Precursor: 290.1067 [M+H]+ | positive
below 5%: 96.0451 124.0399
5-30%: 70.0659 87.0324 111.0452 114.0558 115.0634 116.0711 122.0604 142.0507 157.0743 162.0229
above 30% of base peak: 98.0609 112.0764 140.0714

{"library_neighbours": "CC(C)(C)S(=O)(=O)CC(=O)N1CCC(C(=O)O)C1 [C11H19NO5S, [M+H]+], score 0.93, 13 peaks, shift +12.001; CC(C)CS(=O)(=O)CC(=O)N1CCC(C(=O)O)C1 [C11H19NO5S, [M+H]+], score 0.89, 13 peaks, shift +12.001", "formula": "C12H19NO5S", "diagnostic_ions": "70.0659 = pyrrolinium (proline/pyrrolidine immonium)", "smiles": "O=C(O)C1CCN(C(=O)CS(=O)(=O)C2CCCC2)C1", "instrument": "Bruker timsTOF Pro 2", "collision_energy": "40 eV", "ccs": "162.9"}
